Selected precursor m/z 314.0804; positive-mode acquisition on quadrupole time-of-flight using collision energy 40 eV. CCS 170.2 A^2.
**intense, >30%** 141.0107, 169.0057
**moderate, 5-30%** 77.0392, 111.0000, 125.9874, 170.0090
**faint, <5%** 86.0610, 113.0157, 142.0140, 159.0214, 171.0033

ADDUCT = [M+H]+
NEUTRAL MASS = 313.0717
FRAGMENTS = 169.0057 C8H6ClO2+; 141.0107 C7H6ClO+; 125.9874 C6H3ClO+; 113.0157 C6H6Cl+; 111.0000 C6H4Cl+; 77.0392 C6H5+
FORMULA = C14H16ClNO5
SMILES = COc1cc(C(=O)N2CCOCC2CC(=O)O)ccc1Cl
